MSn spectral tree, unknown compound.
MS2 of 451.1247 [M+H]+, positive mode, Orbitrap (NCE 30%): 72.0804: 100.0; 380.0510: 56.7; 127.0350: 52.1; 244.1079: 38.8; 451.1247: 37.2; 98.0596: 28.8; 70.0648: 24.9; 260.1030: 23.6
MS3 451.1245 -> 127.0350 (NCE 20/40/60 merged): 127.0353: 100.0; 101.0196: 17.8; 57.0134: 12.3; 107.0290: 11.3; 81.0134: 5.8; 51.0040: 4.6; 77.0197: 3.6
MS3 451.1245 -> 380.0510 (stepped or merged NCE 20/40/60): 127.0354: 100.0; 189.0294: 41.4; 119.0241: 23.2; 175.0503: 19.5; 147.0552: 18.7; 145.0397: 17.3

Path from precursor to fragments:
C20H21F2N4O4S+ -(C13H16N4O4S)-> C7H5F2+
C20H21F2N4O4S+ -(C4H9N)-> C16H12F2N3O4S+
1. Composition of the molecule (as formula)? C20H20F2N4O4S
2. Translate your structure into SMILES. c1c(F)ccc(F)c1CNS(=O)(=O)c1cc(-c2[nH]ncc2C(=O)N2CCCC2)oc1C
3. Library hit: N-[(2,5-DIFLUOROPHENYL)METHYL]-2-METHYL-5-[4-(PYRROLIDINE-1-CARBONYL)-1H-PYRAZOL-5-YL]FURAN-3-SULFONAMIDE
